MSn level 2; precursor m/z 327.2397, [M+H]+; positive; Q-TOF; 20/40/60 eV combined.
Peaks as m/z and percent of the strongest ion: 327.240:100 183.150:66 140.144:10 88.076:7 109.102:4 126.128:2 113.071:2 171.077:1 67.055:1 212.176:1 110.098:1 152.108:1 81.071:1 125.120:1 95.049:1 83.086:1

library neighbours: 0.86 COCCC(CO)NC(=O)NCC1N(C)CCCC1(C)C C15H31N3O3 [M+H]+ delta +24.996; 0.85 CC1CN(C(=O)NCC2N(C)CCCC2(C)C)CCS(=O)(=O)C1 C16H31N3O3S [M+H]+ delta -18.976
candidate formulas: C9H30N10OS (-0.2 ppm), C16H30N4O3 (+1.9 ppm), C16H30F4N2 (-6.4 ppm), C9H27FN10O2 (+6.7 ppm), C11H28F2N8O (-9.2 ppm); 12 CHNOPSFCl formulas within 10 ppm
formula: C16H30N4O3
precursor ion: C16H31N4O3+
fragments: 183.150 C10H19N2O+; 140.144 C9H18N+; 109.102 C8H13+; 88.076 C4H10NO+
smiles: O=C1CN(C(=O)NCC2N(C)CCCC2(C)C)CN1CCOC
